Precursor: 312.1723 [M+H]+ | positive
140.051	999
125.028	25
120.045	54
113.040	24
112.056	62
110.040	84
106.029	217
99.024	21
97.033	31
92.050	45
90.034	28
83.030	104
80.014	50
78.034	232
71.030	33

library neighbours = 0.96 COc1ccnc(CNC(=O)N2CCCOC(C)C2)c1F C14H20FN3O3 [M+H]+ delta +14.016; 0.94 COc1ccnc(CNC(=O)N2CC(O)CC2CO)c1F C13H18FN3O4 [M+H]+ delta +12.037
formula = C15H22FN3O3
fragments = 140.051 C7H7FNO+; 112.056 C6H7FN+; 110.040 C6H5FN+; 106.029 C6H4NO+; 78.034 C5H4N+
groups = methoxy; urea; pyridine; aryl fluoride
smiles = CCC1CN(C(=O)NCc2nccc(OC)c2F)CCCO1
name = 2-ethyl-N-[(3-fluoro-4-methoxypyridin-2-yl)methyl]-1,4-oxazepane-4-carboxamide
instrument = Bruker timsTOF Pro 2
collision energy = 60 eV
ccs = 174.2
